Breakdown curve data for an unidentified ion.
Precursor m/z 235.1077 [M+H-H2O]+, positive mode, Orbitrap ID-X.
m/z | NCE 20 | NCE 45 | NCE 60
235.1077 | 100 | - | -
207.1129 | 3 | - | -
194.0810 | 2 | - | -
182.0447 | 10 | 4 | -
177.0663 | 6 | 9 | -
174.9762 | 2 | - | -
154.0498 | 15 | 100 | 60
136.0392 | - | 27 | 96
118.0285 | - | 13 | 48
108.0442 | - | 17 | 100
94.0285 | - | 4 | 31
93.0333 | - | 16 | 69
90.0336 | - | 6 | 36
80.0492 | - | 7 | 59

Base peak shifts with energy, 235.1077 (C12H15N2O3+) first, then 108.0442 (C6H6NO+) at the top of the ramp.
Interpreted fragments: 136.0392 C7H6NO2+, 118.0285 C7H4NO+, 108.0442 C6H6NO+, 94.0285 C5H4NO+, 90.0336 C6H4N+, 80.0492 C5H6N+. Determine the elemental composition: C12H16N2O4. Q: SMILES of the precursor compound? Cc1nc(C(=O)N(C)CC(C)O)ccc1C(=O)O.
